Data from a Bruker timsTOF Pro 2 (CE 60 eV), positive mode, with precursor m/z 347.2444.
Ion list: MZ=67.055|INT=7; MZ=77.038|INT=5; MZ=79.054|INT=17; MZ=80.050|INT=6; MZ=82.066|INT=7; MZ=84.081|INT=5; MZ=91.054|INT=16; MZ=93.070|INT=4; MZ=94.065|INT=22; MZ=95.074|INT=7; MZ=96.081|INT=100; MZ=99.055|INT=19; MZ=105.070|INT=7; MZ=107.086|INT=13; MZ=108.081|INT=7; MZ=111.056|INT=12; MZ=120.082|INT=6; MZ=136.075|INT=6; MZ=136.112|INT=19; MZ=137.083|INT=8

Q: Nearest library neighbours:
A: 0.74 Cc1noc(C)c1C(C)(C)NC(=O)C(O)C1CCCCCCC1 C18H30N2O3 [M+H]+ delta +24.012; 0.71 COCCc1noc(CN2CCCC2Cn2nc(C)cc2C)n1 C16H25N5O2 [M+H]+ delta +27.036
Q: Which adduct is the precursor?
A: [M+H]+
Q: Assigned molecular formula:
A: C19H30N4O2
Q: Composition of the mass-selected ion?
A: C19H31N4O2+
Q: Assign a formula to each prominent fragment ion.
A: 136.112 C9H14N+, 99.055 C4H7N2O+, 96.081 C6H10N+, 94.065 C6H8N+, 79.054 C6H7+
Q: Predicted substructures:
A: amide; tertiary amine; piperidine
Q: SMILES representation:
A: Cc1cc(NC(=O)CCN2CCC3(CC2)CC3CN(C)C2CC2)no1
Q: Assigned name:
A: 3-(1-{[cyclopropyl(methyl)amino]methyl}-6-azaspiro[2.5]octan-6-yl)-N-(5-methyl-1,2-oxazol-3-yl)propanamide
